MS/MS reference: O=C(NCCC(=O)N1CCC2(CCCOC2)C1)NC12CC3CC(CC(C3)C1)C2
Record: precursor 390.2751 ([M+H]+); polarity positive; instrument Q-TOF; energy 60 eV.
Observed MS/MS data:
• 79.0548/7
• 93.0702/6
• 107.0859/9
• 135.1173/36
• 138.0918/11
• 142.1230/87
• 168.1024/10
• 184.1336/25
• 196.1335/100
• 213.1601/10
